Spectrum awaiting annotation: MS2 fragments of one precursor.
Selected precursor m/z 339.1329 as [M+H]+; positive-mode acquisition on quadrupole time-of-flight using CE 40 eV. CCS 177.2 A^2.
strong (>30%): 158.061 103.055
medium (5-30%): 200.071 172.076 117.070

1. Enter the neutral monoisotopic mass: 338.1242
2. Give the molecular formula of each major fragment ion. 200.071 C12H10NO2+
3. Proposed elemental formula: C17H17F3N2O2
4. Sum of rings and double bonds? 9
5. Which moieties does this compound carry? amide, benzene ring, trifluoromethyl
6. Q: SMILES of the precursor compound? O=C(CCc1ncc(-c2ccccc2)o1)N(CC=C)CC(F)(F)F
